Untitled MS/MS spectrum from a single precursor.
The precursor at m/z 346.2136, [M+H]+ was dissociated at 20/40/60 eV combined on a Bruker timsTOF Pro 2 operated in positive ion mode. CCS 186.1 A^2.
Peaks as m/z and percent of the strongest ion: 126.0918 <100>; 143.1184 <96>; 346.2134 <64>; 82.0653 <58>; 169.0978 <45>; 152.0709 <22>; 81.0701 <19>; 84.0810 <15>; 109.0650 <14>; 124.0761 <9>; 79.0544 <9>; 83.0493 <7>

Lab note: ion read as [M+H]+, so M = 346.2136 - 1.0073 = 345.2063 Da.
26 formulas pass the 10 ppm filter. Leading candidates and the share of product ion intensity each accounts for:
C16H28FN3O4 -0.2 ppm, 100%
C19H27N3O3 +3.1 ppm, 100%
C13H28N7O2P +6.1 ppm, 100%
C16H31N3O3S -6.6 ppm, 100%
Equal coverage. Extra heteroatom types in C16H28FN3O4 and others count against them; C19H27N3O3 stands (+3.1 ppm, RDBE 8).
Given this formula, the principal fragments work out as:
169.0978 C8H13N2O2+, loss of C11H15NO
152.0709 C8H10NO2+, loss of C11H18N2O
143.1184 C7H15N2O+, loss of C12H13NO2
126.0918 C7H12NO+, loss of C12H16N2O2
82.0653 C5H8N+, loss of C14H20N2O3
Fragmentation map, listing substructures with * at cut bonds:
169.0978 *C(=O)N1CCC(CC(N)=O)CC1
152.0709 *C(=O)CC1CCN(C(*)=O)CC1
143.1184 *N1CCC(CC(N)=O)CC1
These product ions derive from C1CC(CC(N)=O)CCN1C(=O)NC1CCCC1Oc1ccccc1, molecular formula C19H27N3O3.
